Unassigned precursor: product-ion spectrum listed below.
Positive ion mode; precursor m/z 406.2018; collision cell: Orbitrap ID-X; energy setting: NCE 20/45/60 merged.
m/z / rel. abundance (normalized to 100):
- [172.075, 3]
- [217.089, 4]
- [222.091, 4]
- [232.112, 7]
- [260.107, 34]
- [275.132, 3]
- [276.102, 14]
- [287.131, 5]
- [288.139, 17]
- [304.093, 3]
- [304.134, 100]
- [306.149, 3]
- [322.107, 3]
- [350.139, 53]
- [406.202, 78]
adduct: [M+H]+
formula: C25H27NO4
smiles: Cc1nc2ccccc2c(-c2ccc3c(c2)CCCO3)c1C(OC(C)(C)C)C(=O)O
